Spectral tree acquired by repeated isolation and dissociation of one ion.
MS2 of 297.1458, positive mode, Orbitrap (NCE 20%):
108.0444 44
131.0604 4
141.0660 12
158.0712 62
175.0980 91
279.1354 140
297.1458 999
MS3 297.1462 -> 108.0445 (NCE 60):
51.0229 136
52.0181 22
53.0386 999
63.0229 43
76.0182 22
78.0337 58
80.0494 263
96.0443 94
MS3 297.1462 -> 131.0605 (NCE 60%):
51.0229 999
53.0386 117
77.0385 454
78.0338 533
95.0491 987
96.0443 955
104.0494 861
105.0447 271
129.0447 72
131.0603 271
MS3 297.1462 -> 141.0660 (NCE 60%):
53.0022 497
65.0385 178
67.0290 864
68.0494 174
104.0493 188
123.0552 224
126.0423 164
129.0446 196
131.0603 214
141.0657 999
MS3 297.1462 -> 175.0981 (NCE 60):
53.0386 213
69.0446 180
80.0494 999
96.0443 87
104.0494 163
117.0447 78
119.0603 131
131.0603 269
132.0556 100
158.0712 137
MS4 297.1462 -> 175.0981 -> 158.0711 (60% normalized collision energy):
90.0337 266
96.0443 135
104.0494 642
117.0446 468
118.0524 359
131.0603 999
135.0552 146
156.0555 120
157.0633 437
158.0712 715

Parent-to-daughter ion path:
C15H17N6O+ -(C9H11N5)-> C6H6NO+
C15H17N6O+ -(C6H6N2O)-> C9H11N4+ -(H3N)-> C9H8N3+
adduct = [M+H]+
formula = C15H16N6O
smiles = CCc1cc(C(=O)NCc2cccnc2-n2ccnc2)n[nH]1
